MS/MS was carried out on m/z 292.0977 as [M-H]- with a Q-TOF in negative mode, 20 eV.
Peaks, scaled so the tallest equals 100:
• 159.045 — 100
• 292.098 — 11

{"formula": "C18H15NO3", "smiles": "Cc1ccc(NC(=O)c2cc(=O)c3cc(C)ccc3o2)cc1", "name": "6-methyl-N-(4-methylphenyl)-4-oxo-4H-chromene-2-carboxamide"}
